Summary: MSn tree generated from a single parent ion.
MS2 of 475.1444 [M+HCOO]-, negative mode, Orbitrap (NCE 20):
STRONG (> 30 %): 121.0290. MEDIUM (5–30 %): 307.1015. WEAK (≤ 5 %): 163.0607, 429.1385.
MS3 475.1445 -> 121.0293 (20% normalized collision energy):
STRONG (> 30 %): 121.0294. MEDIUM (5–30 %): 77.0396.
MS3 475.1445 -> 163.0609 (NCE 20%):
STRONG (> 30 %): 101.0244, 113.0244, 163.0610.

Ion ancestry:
C20H27O13- -(C13H22O11)-> C7H5O2-
C20H27O13- -(C14H16O8)-> C6H11O5-
formula: C19H26O11
class: Organic oxygen compounds > Organooxygen compounds > Carbohydrates and carbohydrate conjugates
smiles: O=C(OCC1OC(OC2COC(CO)C(O)C2O)C(O)C(O)C1O)c1ccccc1
